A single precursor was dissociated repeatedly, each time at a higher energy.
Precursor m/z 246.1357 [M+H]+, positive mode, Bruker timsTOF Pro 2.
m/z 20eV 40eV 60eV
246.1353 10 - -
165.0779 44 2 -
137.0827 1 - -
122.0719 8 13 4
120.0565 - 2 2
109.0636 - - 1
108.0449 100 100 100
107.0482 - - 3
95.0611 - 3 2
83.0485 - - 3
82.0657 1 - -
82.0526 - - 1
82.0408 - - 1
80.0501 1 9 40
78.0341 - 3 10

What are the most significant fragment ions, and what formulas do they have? 165.0779 C7H9N4O+, 122.0719 C6H8N3+, 108.0449 C6H6NO+, 80.0501 C5H6N+
Composition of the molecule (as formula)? C12H15N5O
SMILES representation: Cn1cccc1C(=O)N1CCCC1c1ncn[nH]1
Compound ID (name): 5-[(2S)-1-(1-methyl-1H-pyrrole-2-carbonyl)pyrrolidin-2-yl]-1H-1,2,4-triazole
